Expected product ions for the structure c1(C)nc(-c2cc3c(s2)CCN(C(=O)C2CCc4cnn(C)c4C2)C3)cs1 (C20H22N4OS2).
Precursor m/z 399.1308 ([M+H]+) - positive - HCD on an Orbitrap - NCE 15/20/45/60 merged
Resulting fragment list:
(94.0648, 113) = C6H8N+
(133.0757, 59) = C8H9N2+
(135.0260, 39)
(135.0914, 999) = C8H11N2+
(187.0449, 45) = C11H9NS+
(208.0248, 172) = C10H10NS2+
(237.0515, 44) = C11H13N2S2+
(399.1304, 531) = C20H23N4OS2+
